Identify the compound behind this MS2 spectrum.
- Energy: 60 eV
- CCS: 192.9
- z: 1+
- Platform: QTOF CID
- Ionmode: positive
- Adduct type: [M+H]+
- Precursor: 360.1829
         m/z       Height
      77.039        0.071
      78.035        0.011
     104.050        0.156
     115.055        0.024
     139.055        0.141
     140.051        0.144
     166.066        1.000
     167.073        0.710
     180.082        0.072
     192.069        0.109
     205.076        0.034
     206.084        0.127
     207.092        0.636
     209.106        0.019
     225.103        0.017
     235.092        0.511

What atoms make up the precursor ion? C21H22N5O+. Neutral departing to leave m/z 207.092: C7H11N3O. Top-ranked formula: C21H21N5O. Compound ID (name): 2-methyl-1-phenyl-N-[3-(1H-pyrazol-1-yl)propyl]-1H-1,3-benzodiazole-5-carboxamide. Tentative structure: Cc1nc2cc(C(=O)NCCCn3cccn3)ccc2n1-c1ccccc1.
